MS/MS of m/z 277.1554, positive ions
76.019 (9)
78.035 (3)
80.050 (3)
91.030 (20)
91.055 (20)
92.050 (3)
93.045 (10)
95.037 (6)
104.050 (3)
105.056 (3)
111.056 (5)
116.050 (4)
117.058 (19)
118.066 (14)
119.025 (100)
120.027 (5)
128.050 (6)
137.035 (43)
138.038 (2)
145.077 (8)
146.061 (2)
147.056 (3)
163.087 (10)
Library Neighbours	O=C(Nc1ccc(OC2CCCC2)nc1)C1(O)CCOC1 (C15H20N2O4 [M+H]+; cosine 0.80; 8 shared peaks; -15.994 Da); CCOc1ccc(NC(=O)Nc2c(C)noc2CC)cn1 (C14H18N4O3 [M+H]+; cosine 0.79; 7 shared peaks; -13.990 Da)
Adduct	[M+H]+
Candidate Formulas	C12H21FN2O4 (-1.5 ppm), C15H20N2O3 (+2.6 ppm), C10H21ClN6O (+5.7 ppm), C10H20F4N2O2 (+7.4 ppm); 14 CHNOPSFCl formulas within 10 ppm
Formula	C15H20N2O3
Smiles	O=C(Nc1ccc(OC2CCCC2)nc1)C(O)C1CC1
Instrument	Bruker timsTOF Pro 2
Collision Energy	60 eV
Ccs	173.0
